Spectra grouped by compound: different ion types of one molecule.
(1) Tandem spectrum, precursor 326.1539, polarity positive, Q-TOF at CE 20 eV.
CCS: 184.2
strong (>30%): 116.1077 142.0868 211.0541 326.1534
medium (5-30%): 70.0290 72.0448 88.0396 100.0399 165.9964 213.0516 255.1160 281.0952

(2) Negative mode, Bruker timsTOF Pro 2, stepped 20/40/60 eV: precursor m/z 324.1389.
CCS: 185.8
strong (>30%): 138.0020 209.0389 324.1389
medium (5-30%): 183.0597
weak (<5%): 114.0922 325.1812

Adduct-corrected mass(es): 325.1466 from 326.1539 as [M+H]+, 325.1462 from 324.1389 as [M-H]-.
Question: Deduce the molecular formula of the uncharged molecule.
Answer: C15H23N3O3S
Question: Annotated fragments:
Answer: from the [M-H]- precursor, 209.0389 C9H9N2O2S-, 183.0597 C8H11N2OS-, 138.0020 C6H4NOS-
Question: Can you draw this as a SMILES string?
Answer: CCNC(=O)c1cc(NC(=O)N2CCOCC2CC)c(C)s1
